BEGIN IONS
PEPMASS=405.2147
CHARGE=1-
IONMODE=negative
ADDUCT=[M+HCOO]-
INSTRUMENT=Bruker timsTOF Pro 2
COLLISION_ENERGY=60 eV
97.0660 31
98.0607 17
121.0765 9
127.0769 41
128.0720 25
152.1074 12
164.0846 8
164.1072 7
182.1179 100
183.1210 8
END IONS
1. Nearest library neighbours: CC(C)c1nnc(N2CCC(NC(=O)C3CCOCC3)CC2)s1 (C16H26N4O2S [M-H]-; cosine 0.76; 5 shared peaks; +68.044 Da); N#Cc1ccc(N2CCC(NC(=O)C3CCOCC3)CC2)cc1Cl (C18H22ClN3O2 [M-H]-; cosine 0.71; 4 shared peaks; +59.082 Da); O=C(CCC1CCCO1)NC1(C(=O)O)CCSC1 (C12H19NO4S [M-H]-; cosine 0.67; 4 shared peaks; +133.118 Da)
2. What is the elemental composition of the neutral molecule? C19H28N4O3
3. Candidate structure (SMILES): CC1C(NC(=O)C2CCOCC2)CCN1C(=O)c1cc(C2CC2)nn1C
